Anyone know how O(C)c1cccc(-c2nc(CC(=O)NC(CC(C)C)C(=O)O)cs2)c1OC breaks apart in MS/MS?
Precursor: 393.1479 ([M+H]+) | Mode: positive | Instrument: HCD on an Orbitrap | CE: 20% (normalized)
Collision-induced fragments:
s > 30 %	393.148 [C19H25N2O5S+]	347.142 [C18H23N2O3S+]
m 5–30 %	234.058 [C12H12NO2S+]	280.064	262.053 [C13H12NO3S+]
w ≤ 5 %	86.096 [C5H12N+]
